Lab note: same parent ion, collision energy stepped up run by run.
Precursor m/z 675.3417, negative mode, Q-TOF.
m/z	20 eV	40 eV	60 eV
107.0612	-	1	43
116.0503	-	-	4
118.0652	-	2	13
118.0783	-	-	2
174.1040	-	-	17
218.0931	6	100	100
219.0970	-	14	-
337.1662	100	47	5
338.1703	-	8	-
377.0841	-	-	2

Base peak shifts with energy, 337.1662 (C19H21N4O2-) first, then 218.0931 (C11H12N3O2-) at the top of the ramp.
ADDUCT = [2M-H]-
FRAGMENTS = 337.1662 C19H21N4O2-; 218.0931 C11H12N3O2-; 174.1040 C10H12N3-; 118.0652 C8H8N-; 107.0612 C6H7N2-
FORMULA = C19H22N4O2
SMILES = O=C(NCCCC(=O)N1CCc2ccccc21)c1cc(C2CC2)[nH]n1
